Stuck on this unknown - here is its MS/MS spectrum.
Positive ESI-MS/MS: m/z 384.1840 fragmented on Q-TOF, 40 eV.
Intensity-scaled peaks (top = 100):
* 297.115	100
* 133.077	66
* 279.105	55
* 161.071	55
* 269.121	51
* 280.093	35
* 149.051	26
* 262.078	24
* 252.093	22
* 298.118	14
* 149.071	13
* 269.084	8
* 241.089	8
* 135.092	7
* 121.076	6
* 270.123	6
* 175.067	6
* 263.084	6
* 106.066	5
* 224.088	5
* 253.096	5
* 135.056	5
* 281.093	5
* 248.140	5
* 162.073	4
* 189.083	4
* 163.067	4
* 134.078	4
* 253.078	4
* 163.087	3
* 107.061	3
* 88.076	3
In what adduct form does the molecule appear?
[M+H]+
Proposed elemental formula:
C20H22FN5O2
Name:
2-fluoro-6-{3-[4-(morpholine-4-carbonyl)-1H-pyrazol-3-yl]piperidin-1-yl}benzonitrile
SMILES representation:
N#Cc1c(F)cccc1N1CCCC(c2n[nH]cc2C(=O)N2CCOCC2)C1
